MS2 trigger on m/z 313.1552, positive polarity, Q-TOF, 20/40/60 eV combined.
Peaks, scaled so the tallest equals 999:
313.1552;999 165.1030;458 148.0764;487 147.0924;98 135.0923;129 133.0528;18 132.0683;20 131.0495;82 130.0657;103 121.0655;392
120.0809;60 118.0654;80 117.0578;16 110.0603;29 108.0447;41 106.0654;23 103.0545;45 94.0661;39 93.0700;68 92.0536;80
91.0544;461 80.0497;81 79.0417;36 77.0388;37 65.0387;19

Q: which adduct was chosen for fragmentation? [M+H]+. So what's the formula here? C18H20N2O3. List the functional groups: amide, methoxy, benzene ring, pyridine. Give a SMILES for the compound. COc1ccccc1CC(=O)NC1CCOC1c1cccnc1.
